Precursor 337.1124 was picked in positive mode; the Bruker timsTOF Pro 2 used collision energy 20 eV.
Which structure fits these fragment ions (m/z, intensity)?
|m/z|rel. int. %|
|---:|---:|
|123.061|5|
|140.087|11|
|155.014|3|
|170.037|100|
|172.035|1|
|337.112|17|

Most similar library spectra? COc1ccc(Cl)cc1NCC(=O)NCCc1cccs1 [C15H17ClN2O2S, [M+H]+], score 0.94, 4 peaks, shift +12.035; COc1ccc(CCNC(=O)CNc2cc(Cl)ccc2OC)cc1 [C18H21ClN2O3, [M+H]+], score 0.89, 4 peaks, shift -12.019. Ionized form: [M+H]+. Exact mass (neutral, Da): 336.1041. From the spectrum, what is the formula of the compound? C17H18ClFN2O2. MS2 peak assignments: 140.087 C8H11FN+, 123.061 C8H8F+. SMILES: COc1ccc(Cl)cc1NCC(=O)NCCc1ccc(F)cc1.
